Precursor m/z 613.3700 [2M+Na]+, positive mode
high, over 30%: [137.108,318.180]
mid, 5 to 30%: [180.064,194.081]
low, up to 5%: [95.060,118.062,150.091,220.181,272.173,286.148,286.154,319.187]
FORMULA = C15H25N3O3
PRECURSOR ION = C30H50N6NaO6+
FRAGMENTS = 318.180 C15H25N3NaO3+, 220.181 C13H22N3+, 180.064 C7H11NNaO3+, 137.108 C8H13N2+, 95.060 C5H7N2+
SMILES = COCC1(C(=O)O)CCCN1Cc1cn(C(C)C)nc1C
INSTRUMENT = Bruker timsTOF Pro 2
COLLISION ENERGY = 40 eV
CCS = 267.5
